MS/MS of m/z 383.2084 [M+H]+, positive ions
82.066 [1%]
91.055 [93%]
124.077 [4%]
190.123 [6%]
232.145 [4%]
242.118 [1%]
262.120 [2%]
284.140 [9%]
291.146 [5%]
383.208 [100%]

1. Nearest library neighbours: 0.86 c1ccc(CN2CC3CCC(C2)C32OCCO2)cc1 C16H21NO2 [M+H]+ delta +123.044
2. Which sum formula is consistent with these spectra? C21H26N4O3
3. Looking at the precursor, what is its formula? C21H27N4O3+
4. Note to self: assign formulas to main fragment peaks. 291.146 C14H19N4O3+; 284.140 C16H18N3O2+; 232.145 C13H18N3O+; 190.123 C12H16NO+; 124.077 C7H10NO+; 91.055 C7H7+
5. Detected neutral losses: C7H8 (toluene) to 291.146
6. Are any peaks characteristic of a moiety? 91.055 = benzyl/tropylium
7. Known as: 4-benzyl-2-{5-[1-(3,5-dimethyl-1,2-oxazol-4-yl)ethyl]-1,2,4-oxadiazol-3-yl}-5-methylmorpholine
8. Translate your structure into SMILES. Cc1noc(C)c1C(C)c1nc(C2CN(Cc3ccccc3)C(C)CO2)no1
9. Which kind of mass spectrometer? Bruker timsTOF Pro 2
10. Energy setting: 20/40/60 eV combined
11. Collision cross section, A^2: 197.0
